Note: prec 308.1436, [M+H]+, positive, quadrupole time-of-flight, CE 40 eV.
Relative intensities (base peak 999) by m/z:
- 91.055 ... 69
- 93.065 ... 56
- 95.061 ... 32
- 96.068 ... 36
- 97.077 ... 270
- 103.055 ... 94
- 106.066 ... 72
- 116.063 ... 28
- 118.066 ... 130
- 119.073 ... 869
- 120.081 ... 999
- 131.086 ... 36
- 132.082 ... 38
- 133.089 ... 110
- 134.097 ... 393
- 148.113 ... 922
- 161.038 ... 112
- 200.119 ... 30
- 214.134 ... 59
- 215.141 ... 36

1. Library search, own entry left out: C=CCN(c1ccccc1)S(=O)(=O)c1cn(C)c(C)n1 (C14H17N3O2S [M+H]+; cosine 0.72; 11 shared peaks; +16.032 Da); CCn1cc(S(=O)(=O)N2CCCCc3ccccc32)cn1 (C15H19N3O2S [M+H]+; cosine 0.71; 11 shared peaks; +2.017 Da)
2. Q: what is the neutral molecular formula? C15H21N3O2S
3. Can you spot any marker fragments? 91.055 = benzyl/tropylium
4. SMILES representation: CCc1ccc(CC)c(NS(=O)(=O)c2c(C)cnn2C)c1
5. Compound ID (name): N-(2,5-diethylphenyl)-1,4-dimethyl-1H-pyrazole-5-sulfonamide
